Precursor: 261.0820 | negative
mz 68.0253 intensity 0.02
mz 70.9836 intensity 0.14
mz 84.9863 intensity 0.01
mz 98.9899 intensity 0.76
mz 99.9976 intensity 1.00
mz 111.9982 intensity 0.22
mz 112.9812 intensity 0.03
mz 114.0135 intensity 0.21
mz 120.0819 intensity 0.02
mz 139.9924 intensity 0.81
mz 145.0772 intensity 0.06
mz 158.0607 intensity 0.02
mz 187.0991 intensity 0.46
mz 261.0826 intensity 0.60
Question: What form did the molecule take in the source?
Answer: [M-H]-
Question: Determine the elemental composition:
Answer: C12H14N4OS
Question: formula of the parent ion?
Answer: C12H13N4OS-
Question: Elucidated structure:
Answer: Cc1ccc(C)c(NC(=O)CSc2nnc[nH]2)c1
Question: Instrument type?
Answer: Bruker timsTOF Pro 2
Question: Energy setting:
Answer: stepped 20/40/60 eV
Question: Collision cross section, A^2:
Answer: 160.0
